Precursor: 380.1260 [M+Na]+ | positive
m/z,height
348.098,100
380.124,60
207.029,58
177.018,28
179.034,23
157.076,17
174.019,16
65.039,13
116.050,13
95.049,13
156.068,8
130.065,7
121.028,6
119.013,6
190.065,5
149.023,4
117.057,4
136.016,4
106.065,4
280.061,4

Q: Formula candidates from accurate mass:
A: C10H18F3N7O4 (-1.3 ppm), C21H21F2NS (+1.4 ppm), C13H28NO6PS (-2.0 ppm), C20H20FNO4 (-2.4 ppm), C11H22F2N5O4P (-2.7 ppm); 37 CHNOPSFCl formulas within 5 ppm
Q: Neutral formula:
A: C20H20FNO4
Q: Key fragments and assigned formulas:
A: 348.098 C19H16FNNaO3+; 95.049 C6H7O+; 65.039 C5H5+
Q: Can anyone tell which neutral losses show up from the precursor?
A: CH4O (methanol) to 348.098
Q: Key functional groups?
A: carboxylic acid; methoxy; tertiary amine; benzene ring; pyrrolidine; aryl fluoride
Q: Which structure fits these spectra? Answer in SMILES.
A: C12CN(Cc3cccc(F)c3)CC1(C(=O)O)COc1c(OC)cccc12
Q: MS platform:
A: Orbitrap ID-X, MSn scans merged into one pseudo-MS2
Q: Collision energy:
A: stepped or merged NCE 20/30/40/60
